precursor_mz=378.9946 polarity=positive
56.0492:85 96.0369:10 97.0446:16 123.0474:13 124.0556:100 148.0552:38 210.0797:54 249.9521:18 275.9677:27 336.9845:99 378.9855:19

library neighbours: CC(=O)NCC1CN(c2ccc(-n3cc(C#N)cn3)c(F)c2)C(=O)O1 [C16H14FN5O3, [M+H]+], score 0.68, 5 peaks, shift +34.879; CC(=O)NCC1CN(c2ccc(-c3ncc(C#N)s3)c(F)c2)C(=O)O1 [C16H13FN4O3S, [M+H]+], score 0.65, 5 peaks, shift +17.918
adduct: [M+H]+
neutral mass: 377.9877
formula: C12H12FIN2O3
fragments: 336.9845 C10H11FIN2O2+, 210.0797 C10H11FN2O2+, 148.0552 C9H7FN+, 124.0556 C7H7FN+, 56.0492 C3H6N+
smiles: CC(=O)NCC1CN(c2ccc(I)c(F)c2)C(=O)O1
instrument: Orbitrap ID-X, MSn scans merged into one pseudo-MS2
collision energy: stepped or merged NCE 20/30/40/60
